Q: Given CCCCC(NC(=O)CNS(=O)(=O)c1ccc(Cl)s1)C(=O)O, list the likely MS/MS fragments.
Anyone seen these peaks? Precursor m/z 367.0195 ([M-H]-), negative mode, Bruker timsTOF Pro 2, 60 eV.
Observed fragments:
159.953:5[C4H2NO2S2-] 130.086:4[C6H12NO2-] 116.957:100[C4H2ClS-] 94.984:2 80.981:67[C4HS-]
